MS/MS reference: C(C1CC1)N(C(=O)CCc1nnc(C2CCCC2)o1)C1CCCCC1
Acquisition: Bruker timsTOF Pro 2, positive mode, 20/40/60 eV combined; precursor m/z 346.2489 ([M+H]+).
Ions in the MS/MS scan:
67.054;3%
69.070;4%
72.045;4%
83.085;2%
94.065;5%
100.039;14%
114.066;5%
125.035;5%
165.104;5%
192.114;15%
193.098;76%
210.125;9%
219.150;3%
264.172;37%
292.202;15%
346.250;100%
CCS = 195.9
